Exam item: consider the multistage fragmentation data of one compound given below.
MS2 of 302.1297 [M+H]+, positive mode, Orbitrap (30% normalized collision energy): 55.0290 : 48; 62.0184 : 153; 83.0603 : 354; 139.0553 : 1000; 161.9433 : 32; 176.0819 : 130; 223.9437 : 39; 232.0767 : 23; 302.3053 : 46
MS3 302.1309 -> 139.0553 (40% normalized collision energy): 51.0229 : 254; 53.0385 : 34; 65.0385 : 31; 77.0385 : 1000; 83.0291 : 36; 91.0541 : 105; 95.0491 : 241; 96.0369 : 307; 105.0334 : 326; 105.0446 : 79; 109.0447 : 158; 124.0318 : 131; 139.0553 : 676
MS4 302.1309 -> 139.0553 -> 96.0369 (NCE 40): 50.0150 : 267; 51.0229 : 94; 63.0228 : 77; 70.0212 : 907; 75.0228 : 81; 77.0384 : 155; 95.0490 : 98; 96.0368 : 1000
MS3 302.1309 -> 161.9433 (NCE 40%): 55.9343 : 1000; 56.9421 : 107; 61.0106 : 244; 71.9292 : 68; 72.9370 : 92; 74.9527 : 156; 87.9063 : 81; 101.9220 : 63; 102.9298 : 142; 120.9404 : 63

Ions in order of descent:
C16H17FN3O2+ -(C8H9N3O)-> C8H8FO+ -(C2H3O)-> C6H5F+
FORMULA: C16H16FN3O2
SMILES: CCc1noc(-c2cccn2Cc2ccc(OC)c(F)c2)n1
NAME: 3-ETHYL-5-{1-[(3-FLUORO-4-METHOXYPHENYL)METHYL]-1H-PYRROL-2-YL}-1,2,4-OXADIAZOLE
